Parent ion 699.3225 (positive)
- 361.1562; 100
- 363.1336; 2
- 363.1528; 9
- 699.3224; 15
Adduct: [2M+Na]+
Formula: C17H26N2O3S
Instrument: Bruker timsTOF Pro 2
Collision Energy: 20 eV
Ccs: 255.3
